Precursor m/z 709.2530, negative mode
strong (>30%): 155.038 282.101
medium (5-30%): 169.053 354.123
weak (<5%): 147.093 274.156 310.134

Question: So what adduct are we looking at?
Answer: [2M-H]-
Question: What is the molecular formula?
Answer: C16H22ClN3O4
Question: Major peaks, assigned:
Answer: 354.123 C16H21ClN3O4-, 282.101 C13H17ClN3O2-, 155.038 C7H8ClN2-
Question: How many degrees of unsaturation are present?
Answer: 7
Question: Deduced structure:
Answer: CC(C)c1ncc(Cl)c(C(=O)N(CCC(=O)O)C2CCOCC2)n1
Question: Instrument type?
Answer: Bruker timsTOF Pro 2
Question: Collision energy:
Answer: 60 eV
Question: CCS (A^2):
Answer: 265.7
